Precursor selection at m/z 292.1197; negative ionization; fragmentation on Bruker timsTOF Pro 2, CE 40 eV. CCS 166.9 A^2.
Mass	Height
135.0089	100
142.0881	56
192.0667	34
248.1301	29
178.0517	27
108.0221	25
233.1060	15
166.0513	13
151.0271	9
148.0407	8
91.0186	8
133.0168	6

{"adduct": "[M-H]-", "formula": "C15H19NO5", "smiles": "Oc1cc(OC)ccc1C(=O)N1CC(C(=O)O)CCC1C", "name": "1-(2-hydroxy-4-methoxybenzoyl)-6-methylpiperidine-3-carboxylic acid"}
